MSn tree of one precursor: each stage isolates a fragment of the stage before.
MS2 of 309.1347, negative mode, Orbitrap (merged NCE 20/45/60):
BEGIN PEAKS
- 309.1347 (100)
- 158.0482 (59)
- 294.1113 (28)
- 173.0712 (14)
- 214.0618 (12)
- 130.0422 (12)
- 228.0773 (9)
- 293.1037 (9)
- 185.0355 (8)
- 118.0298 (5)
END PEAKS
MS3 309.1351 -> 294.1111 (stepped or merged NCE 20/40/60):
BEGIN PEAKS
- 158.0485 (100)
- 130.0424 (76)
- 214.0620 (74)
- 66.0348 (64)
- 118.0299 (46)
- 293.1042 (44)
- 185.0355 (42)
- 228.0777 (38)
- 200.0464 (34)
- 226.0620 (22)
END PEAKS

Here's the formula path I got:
C17H17N4O2- -(CH3)-> C16H14N4O2-
Adduct	[M-H]-
Formula	C17H18N4O2
Smiles	C(CNC(=O)c1cn[nH]c1-c1ccc(OC)cc1)n1cccc1
Name	3-(4-methoxyphenyl)-N-[2-(1H-pyrrol-1-yl)ethyl]-1H-pyrazole-4-carboxamide
